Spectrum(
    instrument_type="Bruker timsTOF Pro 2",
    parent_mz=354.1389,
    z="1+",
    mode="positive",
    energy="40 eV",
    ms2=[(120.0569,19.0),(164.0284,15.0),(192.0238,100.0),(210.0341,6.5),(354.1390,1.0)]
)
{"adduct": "[M+H]+", "fragments": "192.0238 C8H6N3OS+; 164.0284 C7H6N3S+", "formula": "C18H19N5OS", "rdbe": "12", "name": "4-{1-[2-(1-methyl-1H-pyrazol-4-yl)-1,3-thiazole-4-carbonyl]piperidin-4-yl}pyridine", "smiles": "Cn1cc(-c2nc(C(=O)N3CCC(c4ccncc4)CC3)cs2)cn1"}
